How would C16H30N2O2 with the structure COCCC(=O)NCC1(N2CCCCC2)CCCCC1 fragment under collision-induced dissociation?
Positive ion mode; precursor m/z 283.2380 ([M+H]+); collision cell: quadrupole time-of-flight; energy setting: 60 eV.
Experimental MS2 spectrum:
intense [over 30%]: 95.086 [C7H11+], 86.097 [C5H12N+]
moderate [5 to 30%]: 67.055 [C5H7+], 93.070 [C7H9+], 112.112 [C7H14N+], 91.055 [C7H7+], 77.039 [C6H5+], 69.071 [C5H9+]
CCS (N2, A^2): 165.4
